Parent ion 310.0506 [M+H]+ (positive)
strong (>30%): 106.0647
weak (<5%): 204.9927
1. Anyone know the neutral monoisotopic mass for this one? 309.0436
2. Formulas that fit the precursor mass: C14H13Cl2N3O (-0.8 ppm), C7H12ClF4N5S (-1.6 ppm), C7H14F2NO8P (+2.6 ppm), C18H9F2NS (+3.1 ppm), C10H5F2N7O3 (+3.7 ppm); 35 CHNOPSFCl formulas within 5 ppm
3. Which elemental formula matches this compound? C14H13Cl2N3O
4. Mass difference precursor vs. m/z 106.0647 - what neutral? C7H6Cl2N2O
5. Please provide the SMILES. O=C(NCCc1ccncc1)Nc1ccc(Cl)c(Cl)c1
6. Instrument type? Orbitrap ID-X
7. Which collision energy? 30% (normalized)
